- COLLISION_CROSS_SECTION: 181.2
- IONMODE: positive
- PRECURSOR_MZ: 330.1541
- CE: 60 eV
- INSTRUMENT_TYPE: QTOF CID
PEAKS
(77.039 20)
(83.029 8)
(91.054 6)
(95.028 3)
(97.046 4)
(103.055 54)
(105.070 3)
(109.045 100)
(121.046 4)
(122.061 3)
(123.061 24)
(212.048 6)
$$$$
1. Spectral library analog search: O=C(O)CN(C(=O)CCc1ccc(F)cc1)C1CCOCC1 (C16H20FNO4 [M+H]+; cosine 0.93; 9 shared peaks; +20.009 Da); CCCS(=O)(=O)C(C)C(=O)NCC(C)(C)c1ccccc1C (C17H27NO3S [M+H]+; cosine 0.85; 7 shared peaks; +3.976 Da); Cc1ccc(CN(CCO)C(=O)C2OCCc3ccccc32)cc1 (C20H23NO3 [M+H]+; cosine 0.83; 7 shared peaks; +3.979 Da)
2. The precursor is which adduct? [M+H]+
3. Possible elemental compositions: C13H25F2NO4S (-1.3 ppm), C11H28ClN5S2 (-2.0 ppm), C16H24FNO3S (+2.2 ppm); 40 CHNOPSFCl formulas within 10 ppm
4. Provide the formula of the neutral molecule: C16H24FNO3S
5. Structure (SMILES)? CC(C)(C)C(NC(=O)CS(=O)(=O)C(C)C)c1cccc(F)c1
6. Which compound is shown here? N-[1-(3-fluorophenyl)-2,2-dimethylpropyl]-2-(propane-2-sulfonyl)acetamide
